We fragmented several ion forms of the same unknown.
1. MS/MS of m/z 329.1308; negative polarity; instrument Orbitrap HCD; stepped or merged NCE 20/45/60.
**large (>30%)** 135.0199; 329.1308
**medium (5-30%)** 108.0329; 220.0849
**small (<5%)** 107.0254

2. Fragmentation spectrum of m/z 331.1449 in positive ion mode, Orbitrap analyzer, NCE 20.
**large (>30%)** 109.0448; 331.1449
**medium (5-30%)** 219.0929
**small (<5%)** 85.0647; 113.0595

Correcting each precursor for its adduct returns 330.1381 from 329.1308 as [M-H]-, 330.1376 from 331.1449 as [M+H]+.
{"formula": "C18H19FN2O3", "fragments": "from the [M+H]+ precursor, 219.0929 C12H12FN2O+, 109.0448 C7H6F+, 85.0647 C5H9O+", "smiles": "O=C(Nc1ccc(=O)n(Cc2cccc(F)c2)c1)C1CCCOC1"}
